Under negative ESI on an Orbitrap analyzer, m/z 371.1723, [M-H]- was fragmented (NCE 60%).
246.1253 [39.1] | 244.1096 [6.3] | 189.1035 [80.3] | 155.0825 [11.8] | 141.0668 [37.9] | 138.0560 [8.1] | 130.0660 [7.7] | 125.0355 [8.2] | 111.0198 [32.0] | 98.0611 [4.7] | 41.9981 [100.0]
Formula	C19H24N4O4
Precursor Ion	C19H23N4O4-
Smiles	CCC1(C)NC(=O)N(CC(=O)Nc2ccc3c(c2)CCCN3C(C)=O)C1=O
